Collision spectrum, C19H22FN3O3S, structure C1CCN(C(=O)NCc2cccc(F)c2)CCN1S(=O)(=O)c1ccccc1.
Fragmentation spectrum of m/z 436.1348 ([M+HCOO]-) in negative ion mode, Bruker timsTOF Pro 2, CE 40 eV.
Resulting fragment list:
239.0861 ... 100
141.0010 ... 12
156.0108 ... 6
182.0277 ... 5
CCS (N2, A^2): 193.5
